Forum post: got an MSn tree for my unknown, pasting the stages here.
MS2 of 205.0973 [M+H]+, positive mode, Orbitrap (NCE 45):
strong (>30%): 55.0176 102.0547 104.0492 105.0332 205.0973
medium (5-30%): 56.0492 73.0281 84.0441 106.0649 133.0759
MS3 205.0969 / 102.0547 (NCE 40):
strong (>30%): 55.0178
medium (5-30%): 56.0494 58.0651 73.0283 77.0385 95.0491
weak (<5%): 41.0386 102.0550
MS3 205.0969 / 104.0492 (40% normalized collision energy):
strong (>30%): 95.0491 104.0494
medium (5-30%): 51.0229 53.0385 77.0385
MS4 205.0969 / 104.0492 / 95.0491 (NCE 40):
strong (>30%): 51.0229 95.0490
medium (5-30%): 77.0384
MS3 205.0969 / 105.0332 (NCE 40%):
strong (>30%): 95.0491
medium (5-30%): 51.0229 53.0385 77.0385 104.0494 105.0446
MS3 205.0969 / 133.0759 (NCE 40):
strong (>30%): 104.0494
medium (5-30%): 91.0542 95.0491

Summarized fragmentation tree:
C11H13N2O2+, minus C7H5N gives C4H8NO2+
C11H13N2O2+, minus C4H7NO2 gives C7H6N+
C11H13N2O2+, minus C3H4O2 gives C8H9N2+
FORMULA	C11H12N2O2
SMILES	O=C(O)C1CN=C(c2ccccc2)NC1
